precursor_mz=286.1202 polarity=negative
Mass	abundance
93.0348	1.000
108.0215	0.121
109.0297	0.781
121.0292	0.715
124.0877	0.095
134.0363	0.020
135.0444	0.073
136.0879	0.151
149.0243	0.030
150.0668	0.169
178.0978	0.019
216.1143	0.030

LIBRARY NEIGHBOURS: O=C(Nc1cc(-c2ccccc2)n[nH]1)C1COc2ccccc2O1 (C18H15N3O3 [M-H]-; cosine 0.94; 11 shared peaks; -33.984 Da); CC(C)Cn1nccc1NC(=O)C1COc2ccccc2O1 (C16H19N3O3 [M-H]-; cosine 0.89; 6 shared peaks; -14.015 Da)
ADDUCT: [M-H]-
FORMULA: C15H17N3O3
FRAGMENTS: 150.0668 C7H8N3O-, 136.0879 C7H10N3-, 135.0444 C8H7O2-, 124.0877 C6H10N3-, 121.0292 C7H5O2-, 109.0297 C6H5O2-, 108.0215 C4H2N3O-, 93.0348 C6H5O-
SMILES: c1cccc2c1OCC(C(=O)Nc1cc(C(C)C)n[nH]1)O2
NAME: N-[3-(propan-2-yl)-1H-pyrazol-5-yl]-2,3-dihydro-1,4-benzodioxine-2-carboxamide
INSTRUMENT: Bruker timsTOF Pro 2
COLLISION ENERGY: 40 eV
CCS: 173.6
